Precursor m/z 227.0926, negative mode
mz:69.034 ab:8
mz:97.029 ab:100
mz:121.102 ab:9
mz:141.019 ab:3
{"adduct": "[M-H]-", "neutral_mass": "228.0998", "formula": "C11H16O5", "fragments": "141.019 C6H5O4-; 121.102 C9H13-; 97.029 C5H5O2-; 69.034 C4H5O-", "class": "Dihydrofurans / Furanones", "groups": "carboxylic acid; lactone; alcohol", "smiles": "CCCCC(O)C1OC(=O)C(C)=C1C(=O)O", "name": "Aspertamarinoic acid", "instrument": "Orbitrap ID-X", "collision_energy": "NCE 30"}
